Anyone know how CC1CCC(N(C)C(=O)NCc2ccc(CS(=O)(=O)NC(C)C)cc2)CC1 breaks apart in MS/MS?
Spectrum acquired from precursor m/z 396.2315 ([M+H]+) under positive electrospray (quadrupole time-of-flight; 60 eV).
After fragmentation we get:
{77.0401, 29}[C6H5+]  {78.0474, 11}[C6H6+]  {91.0551, 59}[C7H7+]  {93.0710, 62}[C7H9+]  {97.1024, 45}[C7H13+]  {103.0551, 35}[C8H7+]  {104.0631, 100}[C8H8+]  {118.0657, 9}[C8H8N+]  {119.0501, 8}[C8H7O+]  {119.0735, 7}[C8H9N+]  {120.0816, 75}[C8H10N+]  {146.0605, 14}[C9H8NO+].
Collision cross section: 204.0
